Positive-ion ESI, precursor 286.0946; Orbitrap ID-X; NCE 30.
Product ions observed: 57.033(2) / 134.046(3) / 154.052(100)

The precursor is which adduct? [M+H]+. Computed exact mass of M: 285.0873. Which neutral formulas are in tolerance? C10H12FN5O4 (0.0 ppm), C7H17Cl2N7O (+0.6 ppm), C8H14F3N5OS (+0.7 ppm), C10H20FNO3S2 (+1.6 ppm), C7H13F2N5O5 (-4.0 ppm); 14 CHNOPSFCl formulas within 5 ppm. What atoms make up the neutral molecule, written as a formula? C10H12FN5O4. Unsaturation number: 7. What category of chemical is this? Nucleosides, nucleotides, and analogues / Purine nucleosides. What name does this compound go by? Fludarabine. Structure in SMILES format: Nc1nc(F)nc2c1ncn2C1OC(CO)C(O)C1O.
